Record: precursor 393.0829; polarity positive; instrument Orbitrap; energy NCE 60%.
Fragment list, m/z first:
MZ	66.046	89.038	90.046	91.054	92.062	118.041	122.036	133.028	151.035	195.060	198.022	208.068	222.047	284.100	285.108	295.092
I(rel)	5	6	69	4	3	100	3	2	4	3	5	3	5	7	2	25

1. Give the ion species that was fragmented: [M+H]+
2. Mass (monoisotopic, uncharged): 392.0755
3. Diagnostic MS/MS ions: 91.054 = benzyl/tropylium
4. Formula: C17H14F2N4O3S
5. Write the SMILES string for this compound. NS(=O)(=O)Cc1ccc(C(=O)Nc2cc(-c3cc(F)cc(F)c3)[nH]n2)cc1
